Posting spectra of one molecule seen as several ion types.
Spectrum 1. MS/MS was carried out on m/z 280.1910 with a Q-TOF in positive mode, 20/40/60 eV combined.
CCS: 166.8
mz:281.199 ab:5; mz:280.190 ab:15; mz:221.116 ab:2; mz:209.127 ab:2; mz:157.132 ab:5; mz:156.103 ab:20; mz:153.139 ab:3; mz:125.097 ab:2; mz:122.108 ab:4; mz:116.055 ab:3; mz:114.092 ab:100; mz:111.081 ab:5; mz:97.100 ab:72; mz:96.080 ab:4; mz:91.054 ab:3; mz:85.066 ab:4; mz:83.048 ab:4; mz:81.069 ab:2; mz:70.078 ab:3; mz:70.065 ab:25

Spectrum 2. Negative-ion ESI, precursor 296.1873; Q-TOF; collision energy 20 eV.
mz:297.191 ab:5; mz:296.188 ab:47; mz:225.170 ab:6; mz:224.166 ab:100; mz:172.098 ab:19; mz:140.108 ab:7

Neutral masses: 297.1943 from 280.1910 as [M+H-H2O]+; 297.1946 from 296.1873 as [M-H]-.
1. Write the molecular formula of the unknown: C16H27NO4
2. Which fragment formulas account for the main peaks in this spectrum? from the [M-H]- precursor, 224.166 C13H22NO2-; 172.098 C8H14NO3-; 140.108 C8H14NO-
3. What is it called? 3-[1-(3-methylcyclohexyl)-N-[(oxolan-2-yl)methyl]formamido]propanoic acid
4. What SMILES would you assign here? CC1CCCC(C(=O)N(CCC(=O)O)CC2CCCO2)C1
